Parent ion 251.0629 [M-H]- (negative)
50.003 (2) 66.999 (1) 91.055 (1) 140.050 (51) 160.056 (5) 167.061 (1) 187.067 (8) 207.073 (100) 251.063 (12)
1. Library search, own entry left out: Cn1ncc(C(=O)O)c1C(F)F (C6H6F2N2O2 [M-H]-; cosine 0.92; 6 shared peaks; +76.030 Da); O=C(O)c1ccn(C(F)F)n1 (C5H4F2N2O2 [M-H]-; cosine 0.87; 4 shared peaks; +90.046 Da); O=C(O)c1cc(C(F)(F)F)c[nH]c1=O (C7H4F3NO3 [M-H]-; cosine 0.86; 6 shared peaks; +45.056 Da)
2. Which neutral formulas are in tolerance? C9H14ClF5 (-1.0 ppm), C9H17ClN2O2S (+1.0 ppm), C15H9FN2O (+1.1 ppm), C12H10F2N2O2 (-3.4 ppm); 8 CHNOPSFCl formulas within 5 ppm
3. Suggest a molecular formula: C12H10F2N2O2
4. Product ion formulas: 207.073 C11H9F2N2-, 187.067 C11H8FN2-, 140.050 C10H6N-
5. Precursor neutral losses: CO2 (carbon dioxide) to 207.073
6. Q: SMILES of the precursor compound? Cc1ccccc1-n1ncc(C(=O)O)c1C(F)F
7. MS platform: Orbitrap ID-X
8. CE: stepped or merged NCE 15/20/60
